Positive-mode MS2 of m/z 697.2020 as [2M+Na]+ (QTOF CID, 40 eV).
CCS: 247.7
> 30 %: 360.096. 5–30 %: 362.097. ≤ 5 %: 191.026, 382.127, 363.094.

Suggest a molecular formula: C16H17F2N3OS
State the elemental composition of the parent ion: C32H34F4N6NaO2S2+
